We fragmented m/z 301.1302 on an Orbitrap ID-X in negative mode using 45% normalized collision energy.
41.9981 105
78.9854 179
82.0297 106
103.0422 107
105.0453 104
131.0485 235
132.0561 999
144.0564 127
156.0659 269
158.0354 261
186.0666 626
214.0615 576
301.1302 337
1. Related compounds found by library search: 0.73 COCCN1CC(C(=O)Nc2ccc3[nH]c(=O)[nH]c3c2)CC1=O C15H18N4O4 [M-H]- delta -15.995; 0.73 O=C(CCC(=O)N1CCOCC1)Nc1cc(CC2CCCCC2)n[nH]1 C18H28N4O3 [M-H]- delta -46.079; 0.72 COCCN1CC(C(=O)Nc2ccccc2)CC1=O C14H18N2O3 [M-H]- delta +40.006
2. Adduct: [M-H]-
3. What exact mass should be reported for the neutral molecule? 302.1379
4. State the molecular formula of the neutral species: C15H18N4O3
5. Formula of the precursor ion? C15H17N4O3-
6. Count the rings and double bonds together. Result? 9
7. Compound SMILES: COCCN1CC(C(=O)Nc2ccc3[nH]ncc3c2)CC1=O
